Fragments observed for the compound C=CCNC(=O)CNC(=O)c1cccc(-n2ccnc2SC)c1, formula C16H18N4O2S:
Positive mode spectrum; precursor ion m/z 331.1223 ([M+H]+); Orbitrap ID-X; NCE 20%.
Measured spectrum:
large (over 30%): 246.069, 331.122
medium (5 to 30%): 217.043, 274.065
